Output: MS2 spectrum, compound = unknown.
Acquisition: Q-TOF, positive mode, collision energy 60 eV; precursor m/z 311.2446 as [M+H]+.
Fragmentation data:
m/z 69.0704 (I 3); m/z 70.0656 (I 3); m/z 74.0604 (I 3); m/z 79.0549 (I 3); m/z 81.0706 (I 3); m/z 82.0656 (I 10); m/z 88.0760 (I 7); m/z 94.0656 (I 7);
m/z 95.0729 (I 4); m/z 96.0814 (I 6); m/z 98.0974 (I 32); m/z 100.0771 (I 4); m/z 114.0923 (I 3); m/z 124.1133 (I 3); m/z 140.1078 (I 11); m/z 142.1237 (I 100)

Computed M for [M+H]+: 311.2446 - 1.0073 = 310.2373
For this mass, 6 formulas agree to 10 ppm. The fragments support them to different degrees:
C9H30N10S -0.8 ppm, 75%
C16H30N4O2 +1.4 ppm, 100%
C13H31FN4O3 -2.2 ppm, 7%
C9H27FN10O +6.4 ppm, 78%
C14H29F3N4 +9.3 ppm, 76%
Looks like C16H30N4O2 is the answer: fragments fit, +1.4 ppm, RDBE 4.
Product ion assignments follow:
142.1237 C8H16NO+, loss of C8H15N3O
140.1078 C8H14NO+, loss of C8H17N3O
98.0974 C6H12N+, loss of C10H19N3O2
94.0656 C6H8N+, loss of C10H23N3O2
82.0656 C5H8N+, loss of C11H23N3O2
The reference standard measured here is 2-[4-({[(5-tert-butyl-1,2,4-oxadiazol-3-yl)methyl](methyl)amino}methyl)piperidin-1-yl]ethan-1-ol, C16H30N4O2, CN(Cc1noc(C(C)(C)C)n1)CC1CCN(CCO)CC1.
